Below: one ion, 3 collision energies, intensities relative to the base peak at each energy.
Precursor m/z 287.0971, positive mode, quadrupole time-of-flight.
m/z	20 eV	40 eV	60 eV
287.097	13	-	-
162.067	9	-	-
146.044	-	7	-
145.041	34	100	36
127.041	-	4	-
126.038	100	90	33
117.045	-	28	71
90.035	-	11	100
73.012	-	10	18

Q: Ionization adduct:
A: [M+H]+
Q: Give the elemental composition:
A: C14H14N4OS
Q: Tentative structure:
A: Cc1cnc(C(C)NC(=O)c2cccc3cn[nH]c23)s1
